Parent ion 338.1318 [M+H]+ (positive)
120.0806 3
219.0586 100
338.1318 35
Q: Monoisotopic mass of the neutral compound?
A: 337.1249
Q: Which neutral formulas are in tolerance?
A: C9H17F2N9OS (+0.1 ppm), C17H21FNO3P (+0.6 ppm), C19H19N3OS (-1.1 ppm); 28 CHNOPSFCl formulas within 5 ppm
Q: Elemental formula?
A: C19H19N3OS
Q: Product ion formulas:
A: 219.0586 C11H11N2OS+
Q: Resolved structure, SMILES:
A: Cc1cc2nc(SCC(=O)N3CCc4ccccc43)[nH]c2cc1C
Q: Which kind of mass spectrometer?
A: Orbitrap ID-X
Q: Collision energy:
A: NCE 20%
